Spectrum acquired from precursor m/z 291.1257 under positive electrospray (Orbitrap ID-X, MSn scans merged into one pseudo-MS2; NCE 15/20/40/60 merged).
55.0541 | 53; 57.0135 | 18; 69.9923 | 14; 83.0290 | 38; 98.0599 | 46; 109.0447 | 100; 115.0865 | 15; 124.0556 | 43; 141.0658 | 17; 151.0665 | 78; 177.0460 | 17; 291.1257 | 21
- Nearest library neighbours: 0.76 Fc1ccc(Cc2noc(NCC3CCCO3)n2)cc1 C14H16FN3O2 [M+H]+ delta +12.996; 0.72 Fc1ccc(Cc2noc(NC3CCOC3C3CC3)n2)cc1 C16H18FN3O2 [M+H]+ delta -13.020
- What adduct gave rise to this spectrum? [M+H]+
- Predicted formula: C14H15FN4O2
- Parent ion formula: C14H16FN4O2+
- Putative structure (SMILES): O=C(Nc1nc(Cc2ccc(F)cc2)no1)N1CCCC1
